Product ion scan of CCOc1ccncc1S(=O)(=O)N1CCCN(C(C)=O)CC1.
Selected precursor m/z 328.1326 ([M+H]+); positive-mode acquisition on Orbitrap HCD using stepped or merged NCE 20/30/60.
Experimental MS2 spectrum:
	44.0493 Th, 12 "C2H6N+"
	56.0492 Th, 6 "C3H6N+"
	58.0649 Th, 35 "C3H8N+"
	68.0492 Th, 3 "C4H6N+"
	70.0648 Th, 4 "C4H8N+"
	82.0648 Th, 4 "C5H8N+"
	83.0727 Th, 3 "C5H9N+"
	84.0805 Th, 5 "C5H10N+"
	94.0284 Th, 3 "C5H4NO+"
	96.0442 Th, 4 "C5H6NO+"
	99.0914 Th, 8 "C5H11N2+"
	100.0755 Th, 3 "C5H10NO+"
	101.1071 Th, 20 "C5H13N2+"
	157.9906 Th, 10 "C5H4NO3S+"
	171.0915 Th, 3
	201.0329 Th, 9 "C7H9N2O3S+"
	258.0907 Th, 100 "C10H16N3O3S+"
	286.1223 Th, 19 "C12H20N3O3S+"
	300.1016 Th, 25 "C12H18N3O4S+"
	328.1326 Th, 55 "C14H22N3O4S+"
